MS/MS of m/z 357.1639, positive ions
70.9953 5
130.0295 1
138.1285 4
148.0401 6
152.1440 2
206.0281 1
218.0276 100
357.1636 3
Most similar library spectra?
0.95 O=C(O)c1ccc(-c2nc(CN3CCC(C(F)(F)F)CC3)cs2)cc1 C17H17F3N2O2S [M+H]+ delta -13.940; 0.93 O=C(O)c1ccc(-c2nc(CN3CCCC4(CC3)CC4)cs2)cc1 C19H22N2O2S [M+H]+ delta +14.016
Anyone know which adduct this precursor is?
[M+H]+
Formula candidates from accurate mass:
C20H24N2O2S (+2.2 ppm), C12H20F4N6O2 (-5.0 ppm), C14H24ClF3N4O (-6.9 ppm); 71 CHNOPSFCl formulas within 10 ppm
Formula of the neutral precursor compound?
C20H24N2O2S
Which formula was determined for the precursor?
C20H25N2O2S+
Major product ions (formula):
218.0276 C11H8NO2S+, 138.1285 C9H16N+
Proposed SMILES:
CC=CCC1CCCN(Cc2csc(-c3ccc(C(=O)O)cc3)n2)C1
MS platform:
Bruker timsTOF Pro 2
CE:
40 eV
CCS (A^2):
193.1
